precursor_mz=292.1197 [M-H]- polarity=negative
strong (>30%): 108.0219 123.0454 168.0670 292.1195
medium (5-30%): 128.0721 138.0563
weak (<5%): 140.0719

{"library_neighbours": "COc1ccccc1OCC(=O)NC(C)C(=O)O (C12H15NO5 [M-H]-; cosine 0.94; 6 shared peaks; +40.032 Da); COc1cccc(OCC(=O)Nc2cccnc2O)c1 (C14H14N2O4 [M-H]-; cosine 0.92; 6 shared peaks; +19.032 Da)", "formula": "C15H19NO5", "fragments": "168.0670 C8H10NO3-, 138.0563 C7H8NO2-, 128.0721 C6H10NO2-, 123.0454 C7H7O2-, 108.0219 C6H4O2-", "groups": "carboxylic acid; amide; methoxy; benzene ring", "smiles": "COc1ccccc1OCC(=O)NC1(C(=O)O)CCCC1", "instrument": "Bruker timsTOF Pro 2", "collision_energy": "stepped 20/40/60 eV", "ccs": "170.0"}
